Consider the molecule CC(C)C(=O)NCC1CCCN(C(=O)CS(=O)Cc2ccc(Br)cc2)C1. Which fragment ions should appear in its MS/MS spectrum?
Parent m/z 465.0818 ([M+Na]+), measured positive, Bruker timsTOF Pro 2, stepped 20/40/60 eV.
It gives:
> 30 % at m/z 205.1319 296.1168 465.0825.
5–30 % at m/z 248.1501.
≤ 5 % at m/z 123.0659 148.0750 179.1290 234.1340.
CCS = 200.8
